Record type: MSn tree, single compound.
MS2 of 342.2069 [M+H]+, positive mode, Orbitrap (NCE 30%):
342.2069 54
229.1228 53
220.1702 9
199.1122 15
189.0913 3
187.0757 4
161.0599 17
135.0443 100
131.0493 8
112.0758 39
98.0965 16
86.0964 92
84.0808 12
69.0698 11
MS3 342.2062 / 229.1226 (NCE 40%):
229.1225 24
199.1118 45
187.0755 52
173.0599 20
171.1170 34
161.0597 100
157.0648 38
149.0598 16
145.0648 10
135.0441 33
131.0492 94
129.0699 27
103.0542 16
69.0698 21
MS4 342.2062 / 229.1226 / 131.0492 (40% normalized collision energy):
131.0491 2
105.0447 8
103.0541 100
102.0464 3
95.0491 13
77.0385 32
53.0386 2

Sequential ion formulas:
C21H28NO3+, minus C6H11NO gives C15H17O2+, minus C6H10O gives C9H7O+
{"formula": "C21H27NO3", "name": "Pipernonaline", "smiles": "O=C(C=CCCCCC=Cc1ccc2c(c1)OCO2)N1CCCCC1"}
